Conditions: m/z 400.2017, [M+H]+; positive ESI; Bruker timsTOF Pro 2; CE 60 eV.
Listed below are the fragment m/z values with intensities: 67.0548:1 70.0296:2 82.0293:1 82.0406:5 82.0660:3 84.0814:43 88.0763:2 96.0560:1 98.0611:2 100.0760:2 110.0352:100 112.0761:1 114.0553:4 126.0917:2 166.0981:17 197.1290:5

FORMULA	C17H29N5O4S
SMILES	c1c(NC(=O)N2CCCC(S(=O)(=O)N3CCOCC3)C2)cnn1CC(C)C
